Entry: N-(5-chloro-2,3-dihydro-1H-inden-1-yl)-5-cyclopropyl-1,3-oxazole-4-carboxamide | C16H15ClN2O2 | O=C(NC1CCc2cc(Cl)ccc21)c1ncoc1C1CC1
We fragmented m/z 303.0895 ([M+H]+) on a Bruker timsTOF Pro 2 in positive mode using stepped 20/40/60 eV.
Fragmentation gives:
Abundant: 151.0313 [C9H8Cl+],115.0568
Less abundant: 109.0995,143.0612 [C9H7N2+]
CCS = 247.6
